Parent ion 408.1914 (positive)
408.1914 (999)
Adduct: [M+H]+
Formula: C23H25N3O4
Smiles: CCN1CCN(c2ccc(C(=O)OC)cc2NC(=O)c2cc3ccccc3o2)CC1
Instrument: Orbitrap ID-X
Collision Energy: NCE 20
